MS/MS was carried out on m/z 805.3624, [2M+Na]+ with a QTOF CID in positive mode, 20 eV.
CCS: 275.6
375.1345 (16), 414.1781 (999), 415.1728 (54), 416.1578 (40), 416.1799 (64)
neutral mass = 391.1869
formula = C19H21N9O
precursor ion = C38H42N18NaO2+
